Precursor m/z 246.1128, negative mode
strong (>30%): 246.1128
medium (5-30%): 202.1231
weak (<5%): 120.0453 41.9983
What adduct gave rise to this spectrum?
[M-H]-
Calculate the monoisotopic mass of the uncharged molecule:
247.1208
Candidate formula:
C14H17NO3
Label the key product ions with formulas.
202.1231 C13H16NO-; 41.9983 CNO-
Which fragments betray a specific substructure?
41.9983 = cyanate
Give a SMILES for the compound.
CC1(C(=O)O)CCN(C(=O)c2ccccc2)CC1
Instrument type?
Orbitrap ID-X, MSn scans merged into one pseudo-MS2
Energy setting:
stepped or merged NCE 20/30/40/45/60
